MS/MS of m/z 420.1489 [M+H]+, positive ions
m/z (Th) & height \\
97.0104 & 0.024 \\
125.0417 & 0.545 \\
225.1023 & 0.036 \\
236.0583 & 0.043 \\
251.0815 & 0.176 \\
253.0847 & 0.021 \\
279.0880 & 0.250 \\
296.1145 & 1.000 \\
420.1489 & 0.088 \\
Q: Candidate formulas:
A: C22H21N5O2S (+0.1 ppm), C16H28F3NO4S2 (+1.0 ppm), C14H25N7O4S2 (+1.6 ppm); 81 CHNOPSFCl formulas within 5 ppm
Q: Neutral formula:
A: C22H21N5O2S
Q: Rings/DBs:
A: 15
Q: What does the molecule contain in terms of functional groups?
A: amide, methoxy, benzene ring, pyridine, thiophene
Q: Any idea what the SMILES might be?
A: CCC(NC(=O)c1nnn(-c2ccccc2OC)c1-c1ccccn1)c1cccs1
Q: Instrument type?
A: Orbitrap ID-X
Q: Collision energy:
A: NCE 20%
